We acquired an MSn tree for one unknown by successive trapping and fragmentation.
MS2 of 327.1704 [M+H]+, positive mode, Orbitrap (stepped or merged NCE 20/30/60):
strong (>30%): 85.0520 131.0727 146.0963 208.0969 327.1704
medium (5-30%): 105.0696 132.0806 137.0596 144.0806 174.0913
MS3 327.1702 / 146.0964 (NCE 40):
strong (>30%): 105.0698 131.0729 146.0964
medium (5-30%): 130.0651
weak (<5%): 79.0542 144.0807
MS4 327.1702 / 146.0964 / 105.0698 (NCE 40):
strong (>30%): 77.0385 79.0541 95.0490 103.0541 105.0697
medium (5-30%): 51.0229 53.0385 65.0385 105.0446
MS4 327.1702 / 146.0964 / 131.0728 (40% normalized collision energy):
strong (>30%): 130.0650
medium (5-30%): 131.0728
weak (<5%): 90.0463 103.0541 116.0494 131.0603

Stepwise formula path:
C19H23N2O3+, minus C9H11NO3 gives C10H12N+, minus C2H3N gives C8H9+
C19H23N2O3+, minus C9H11NO3 gives C10H12N+, minus CH3 gives C9H9N+
Write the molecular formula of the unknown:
C19H22N2O3
Write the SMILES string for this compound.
c1(OCC(=O)N2CCN(C)c3ccccc3C2)cccc(OC)c1
